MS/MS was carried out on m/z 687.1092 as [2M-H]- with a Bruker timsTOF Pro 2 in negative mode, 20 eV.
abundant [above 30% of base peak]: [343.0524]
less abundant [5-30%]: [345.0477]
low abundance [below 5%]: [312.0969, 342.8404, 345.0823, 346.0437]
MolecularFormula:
C14H17ClN2O4S
Give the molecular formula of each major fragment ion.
343.0524 C14H16ClN2O4S-
